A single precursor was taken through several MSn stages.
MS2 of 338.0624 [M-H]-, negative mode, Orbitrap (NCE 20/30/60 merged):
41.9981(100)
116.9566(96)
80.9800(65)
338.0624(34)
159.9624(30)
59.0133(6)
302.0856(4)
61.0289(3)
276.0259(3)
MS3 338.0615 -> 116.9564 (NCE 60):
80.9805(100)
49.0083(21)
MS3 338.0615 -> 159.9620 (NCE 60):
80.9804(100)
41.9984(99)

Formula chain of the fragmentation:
C16H17ClNO3S- -(C12H15NO3)-> C4H2ClS-
C16H17ClNO3S- -(C11H14O2)-> C5H3ClNOS-
Formula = C16H18ClNO3S
Smiles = Cc1ccc(C(CNC(=O)c2ccc(Cl)s2)OCCO)cc1
